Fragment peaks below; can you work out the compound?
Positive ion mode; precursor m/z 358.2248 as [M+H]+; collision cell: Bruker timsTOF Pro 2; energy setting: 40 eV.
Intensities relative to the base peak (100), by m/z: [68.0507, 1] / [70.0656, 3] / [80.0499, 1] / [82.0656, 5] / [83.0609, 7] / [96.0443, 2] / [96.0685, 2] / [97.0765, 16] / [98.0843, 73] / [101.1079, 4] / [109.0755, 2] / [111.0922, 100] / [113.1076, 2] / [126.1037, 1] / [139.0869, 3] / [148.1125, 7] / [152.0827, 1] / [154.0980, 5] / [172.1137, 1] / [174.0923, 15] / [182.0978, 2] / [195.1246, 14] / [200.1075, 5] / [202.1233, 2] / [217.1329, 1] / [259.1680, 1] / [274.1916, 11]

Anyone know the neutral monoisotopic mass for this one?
357.2165
Ion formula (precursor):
C19H28N5O2+
Major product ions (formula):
195.1246 C9H15N4O+, 174.0923 C11H12NO+, 111.0922 C6H11N2+, 98.0843 C5H10N2+, 97.0765 C5H9N2+
Annotation, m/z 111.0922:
C6H11N2+
The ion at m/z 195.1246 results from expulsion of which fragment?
C10H13NO
What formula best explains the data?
C19H27N5O2
Ring/double-bond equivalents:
9
Functional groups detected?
amide, tertiary amine, benzene ring, piperazine
Give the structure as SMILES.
Cc1noc(CN2CCN(CC(=O)Nc3ccccc3C(C)C)CC2)n1
